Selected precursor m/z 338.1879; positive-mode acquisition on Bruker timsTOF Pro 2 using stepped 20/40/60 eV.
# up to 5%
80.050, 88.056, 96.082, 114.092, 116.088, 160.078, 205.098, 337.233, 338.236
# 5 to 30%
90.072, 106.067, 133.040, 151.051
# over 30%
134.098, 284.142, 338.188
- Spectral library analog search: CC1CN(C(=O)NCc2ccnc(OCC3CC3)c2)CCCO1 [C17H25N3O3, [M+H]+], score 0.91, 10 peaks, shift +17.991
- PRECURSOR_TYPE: [M+H]+
- Possible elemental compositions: C17H24FN3O3 (+1.3 ppm), C11H25FN7O2P (+4.4 ppm), C12H27N5O4S (+6.7 ppm), C14H28FN3O3S (-8.7 ppm), C13H20FN9O (+9.3 ppm); 28 CHNOPSFCl formulas within 10 ppm
- Identify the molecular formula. C17H24FN3O3
- Enter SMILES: c1(OC2CCC2)cc(CNC(=O)N2CCCOC(CF)C2)ccn1
